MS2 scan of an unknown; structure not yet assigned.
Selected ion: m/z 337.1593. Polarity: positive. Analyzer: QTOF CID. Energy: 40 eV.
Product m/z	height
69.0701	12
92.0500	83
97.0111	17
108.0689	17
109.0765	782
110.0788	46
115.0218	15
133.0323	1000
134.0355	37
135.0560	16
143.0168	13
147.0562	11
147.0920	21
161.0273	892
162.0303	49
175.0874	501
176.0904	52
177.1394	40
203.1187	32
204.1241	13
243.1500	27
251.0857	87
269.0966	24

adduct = [M+H]+
neutral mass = 336.1508
precursor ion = C17H25N2O3S+
fragments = 161.0273 C6H9O3S+, 133.0323 C5H9O2S+, 109.0765 C6H9N2+
formula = C17H24N2O3S
rdbe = 7
groups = amide, aniline nitrogen, benzene ring
smiles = O=C(CC1CCS(=O)(=O)C1)Nc1cccc(NC2CCCC2)c1
